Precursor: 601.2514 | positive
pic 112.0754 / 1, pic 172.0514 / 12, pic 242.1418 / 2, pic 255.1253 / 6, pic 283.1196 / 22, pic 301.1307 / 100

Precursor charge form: [2M+H]+. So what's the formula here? C15H16N4O3. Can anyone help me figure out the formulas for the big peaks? 301.1307 C15H17N4O3+, 283.1196 C15H15N4O2+, 255.1253 C14H15N4O+, 172.0514 C9H6N3O+. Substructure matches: carboxylic acid; amide; benzene ring; piperidine. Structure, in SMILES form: O=C(O)C1CCCN(C(=O)c2cccc(-n3cncn3)c2)C1. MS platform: Bruker timsTOF Pro 2. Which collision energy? 40 eV. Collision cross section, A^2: 230.2.
